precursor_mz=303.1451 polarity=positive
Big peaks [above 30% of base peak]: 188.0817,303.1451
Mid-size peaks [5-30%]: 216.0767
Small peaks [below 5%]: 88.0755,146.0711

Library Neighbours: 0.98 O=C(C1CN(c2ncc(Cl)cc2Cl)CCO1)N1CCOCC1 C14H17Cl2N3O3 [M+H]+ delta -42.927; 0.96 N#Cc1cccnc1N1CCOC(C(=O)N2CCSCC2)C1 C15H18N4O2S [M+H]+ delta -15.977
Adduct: [M+H]+
Formula: C15H18N4O3
Fragments: 216.0767 C11H10N3O2+; 188.0817 C10H10N3O+; 146.0711 C8H8N3+
Neutral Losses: C4H9NO (morpholine) to 216.0767
Name: 2-[2-(morpholine-4-carbonyl)morpholin-4-yl]pyridine-4-carbonitrile
Smiles: N#Cc1ccnc(N2CCOC(C(=O)N3CCOCC3)C2)c1
Instrument: Orbitrap ID-X
Collision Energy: 20% (normalized)
